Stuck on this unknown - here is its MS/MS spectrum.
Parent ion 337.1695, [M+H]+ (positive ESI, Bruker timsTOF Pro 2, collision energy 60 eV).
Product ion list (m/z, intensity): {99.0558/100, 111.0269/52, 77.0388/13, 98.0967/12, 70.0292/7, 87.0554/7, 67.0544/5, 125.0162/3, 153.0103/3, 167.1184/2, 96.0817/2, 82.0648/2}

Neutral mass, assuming [M+H]+: 337.1695 - 1.0073 = 336.1622 Da.
Q: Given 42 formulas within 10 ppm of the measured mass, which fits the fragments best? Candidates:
C16H24N4O2S +0.7 ppm, 100%
C13H22F2N4O4 +3.9 ppm, 100%
C9H21FN10OS +5.3 ppm, 100%
C18H22F2N2O2 -8.1 ppm, 100%
C12H20N10S +8.7 ppm, 100%
Although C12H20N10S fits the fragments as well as C16H24N4O2S does, the formula is C16H24N4O2S (+0.7 ppm, RDBE 7).
My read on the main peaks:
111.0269 C6H7S+, loss of C10H18N4O2
99.0558 C4H7N2O+, loss of C12H18N2OS
98.0967 C6H12N+, loss of C10H13N3O2S
87.0554 C3H7N2O+, loss of C13H18N2OS
77.0388 C6H5+, loss of C10H20N4O2S
70.0292 C3H4NO+, loss of C13H21N3OS
67.0544 C5H7+, loss of C11H18N4O2S
Candidate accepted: CC(NC(=O)N1CCC(CN2CCNC2=O)CC1)c1ccsc1, C16H24N4O2S.
